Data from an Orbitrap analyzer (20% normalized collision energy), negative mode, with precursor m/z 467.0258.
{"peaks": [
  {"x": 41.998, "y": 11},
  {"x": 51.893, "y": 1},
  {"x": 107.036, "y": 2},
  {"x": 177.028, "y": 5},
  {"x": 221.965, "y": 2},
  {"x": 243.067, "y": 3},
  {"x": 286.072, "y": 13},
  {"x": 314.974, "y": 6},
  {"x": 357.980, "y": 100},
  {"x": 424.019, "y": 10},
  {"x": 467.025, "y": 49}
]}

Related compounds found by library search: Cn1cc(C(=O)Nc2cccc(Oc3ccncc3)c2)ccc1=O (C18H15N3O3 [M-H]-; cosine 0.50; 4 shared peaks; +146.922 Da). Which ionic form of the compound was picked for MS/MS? [M-H]-. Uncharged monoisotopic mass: 468.0346. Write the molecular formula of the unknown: C20H14BrFN6O2. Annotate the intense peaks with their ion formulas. 357.980 C13H7BrN6O2-; 41.998 CNO-. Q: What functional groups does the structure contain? benzene ring, imidazole, pyrimidine, aryl fluoride, aryl bromide. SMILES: Cn1c(=O)[nH]c(=O)c2c1n1c(-c3ccc(Br)cc3)nnc1n2Cc1ccc(F)cc1.
